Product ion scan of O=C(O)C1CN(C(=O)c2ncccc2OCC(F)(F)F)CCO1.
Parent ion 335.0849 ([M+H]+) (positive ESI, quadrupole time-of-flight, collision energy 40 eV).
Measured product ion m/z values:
mz,intensity,formula
78.035,29,
84.025,41,
86.061,20,C4H8NO+
96.025,39,
112.020,56,
156.027,89,
176.033,999,C7H5F3NO+
204.028,133,C8H5F3NO2+
CCS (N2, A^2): 165.1
